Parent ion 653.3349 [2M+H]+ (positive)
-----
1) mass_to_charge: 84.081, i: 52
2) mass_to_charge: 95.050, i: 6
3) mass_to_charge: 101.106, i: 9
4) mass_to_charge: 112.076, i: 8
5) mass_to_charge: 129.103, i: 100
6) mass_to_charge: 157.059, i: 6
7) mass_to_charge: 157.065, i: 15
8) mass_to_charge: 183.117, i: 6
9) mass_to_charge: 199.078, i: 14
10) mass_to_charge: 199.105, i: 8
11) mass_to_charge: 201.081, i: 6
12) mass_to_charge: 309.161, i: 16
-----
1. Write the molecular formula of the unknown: C19H22N2O3
2. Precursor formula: C38H45N4O6+
3. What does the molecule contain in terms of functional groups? amide, lactam, benzene ring
4. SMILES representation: O=C(CCOc1ccc2ccccc2c1)NC1CCCCNC1=O
5. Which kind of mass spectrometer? Bruker timsTOF Pro 2
6. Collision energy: 60 eV
7. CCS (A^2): 243.6
